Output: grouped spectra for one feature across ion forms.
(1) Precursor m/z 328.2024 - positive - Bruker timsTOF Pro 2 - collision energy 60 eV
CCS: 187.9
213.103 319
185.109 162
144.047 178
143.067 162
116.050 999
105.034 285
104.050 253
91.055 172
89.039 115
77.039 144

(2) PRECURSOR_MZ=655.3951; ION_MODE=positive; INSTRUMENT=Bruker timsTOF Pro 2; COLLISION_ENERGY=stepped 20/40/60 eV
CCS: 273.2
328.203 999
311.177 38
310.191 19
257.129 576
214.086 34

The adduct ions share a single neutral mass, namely 327.1951 from 328.2024 as [M+H]+; 327.1939 from 655.3951 as [2M+H]+.
1. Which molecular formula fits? C19H25N3O2
2. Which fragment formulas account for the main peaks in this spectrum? from the [2M+H]+ precursor, 328.203 C19H26N3O2+, 311.177 C19H23N2O2+, 257.129 C15H17N2O2+, 214.086 C13H12NO2+
3. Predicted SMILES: CC(C)c1oc(-c2ccccc2)nc1C(=O)N1CCNC(C)(C)C1
4. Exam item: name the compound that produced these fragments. 3,3-dimethyl-1-[2-phenyl-5-(propan-2-yl)-1,3-oxazole-4-carbonyl]piperazine
